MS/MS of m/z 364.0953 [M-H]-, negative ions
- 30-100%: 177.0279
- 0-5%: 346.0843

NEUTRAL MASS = 365.1021
FORMULA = C14H18F3N3O3S
FRAGMENTS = 346.0843 C14H15F3N3O2S-, 177.0279 C6H4F3N2O-
RDBE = 6
SMILES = O=C(CS(=O)Cc1nc(O)cc(C(F)(F)F)n1)NC1CCCCC1
INSTRUMENT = Bruker timsTOF Pro 2
COLLISION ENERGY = 20 eV
CCS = 177.9
